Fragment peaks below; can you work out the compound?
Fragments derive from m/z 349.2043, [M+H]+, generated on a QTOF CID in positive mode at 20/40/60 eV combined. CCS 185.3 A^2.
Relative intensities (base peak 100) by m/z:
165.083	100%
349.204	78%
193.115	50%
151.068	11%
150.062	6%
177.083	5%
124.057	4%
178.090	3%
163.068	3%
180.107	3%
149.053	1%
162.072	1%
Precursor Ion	C18H26FN4O2+
Formula	C18H25FN4O2
Rdbe	8
Smiles	C1(NC(=O)CN2CCCN(C)c3ccc(F)cc32)CCCCNC1=O
